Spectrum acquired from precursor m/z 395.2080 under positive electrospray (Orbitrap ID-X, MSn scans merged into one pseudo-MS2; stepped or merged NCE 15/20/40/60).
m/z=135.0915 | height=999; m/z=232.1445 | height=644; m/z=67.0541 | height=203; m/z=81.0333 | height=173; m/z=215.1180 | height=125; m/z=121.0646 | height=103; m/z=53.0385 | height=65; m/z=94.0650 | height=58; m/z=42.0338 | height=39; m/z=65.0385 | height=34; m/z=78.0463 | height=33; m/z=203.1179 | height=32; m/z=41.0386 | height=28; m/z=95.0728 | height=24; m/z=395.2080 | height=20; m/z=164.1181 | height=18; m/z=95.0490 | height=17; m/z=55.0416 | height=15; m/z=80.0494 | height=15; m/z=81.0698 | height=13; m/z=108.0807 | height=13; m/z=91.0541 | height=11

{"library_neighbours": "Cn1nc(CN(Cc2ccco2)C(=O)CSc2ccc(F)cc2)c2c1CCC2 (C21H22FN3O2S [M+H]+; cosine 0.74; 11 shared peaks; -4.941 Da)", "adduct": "[M+H]+", "neutral_mass": "394.2005", "candidate_formulas": "C22H26N4O3 (+0.6 ppm), C17H29F3N4OS (-1.8 ppm), C11H29ClF2N8O3 (-3.0 ppm); 37 CHNOPSFCl formulas within 5 ppm", "formula": "C22H26N4O3", "smiles": "COc1ccc(CNC(=O)N(Cc2ccco2)Cc2nn(C)c3c2CCC3)cc1"}
